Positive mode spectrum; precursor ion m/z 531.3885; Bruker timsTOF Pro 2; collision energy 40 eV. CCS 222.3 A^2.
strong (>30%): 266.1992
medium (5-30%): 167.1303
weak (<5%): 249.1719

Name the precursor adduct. [2M+H]+
Elemental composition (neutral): C13H23N5O
Fragmentation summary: 266.1992 C13H24N5O+, 249.1719 C13H21N4O+, 167.1303 C8H15N4+
Identify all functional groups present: amide, primary amine, piperidine
Propose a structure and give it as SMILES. CC(C)C(N)C(=O)N1CCCC(Cn2cncn2)C1
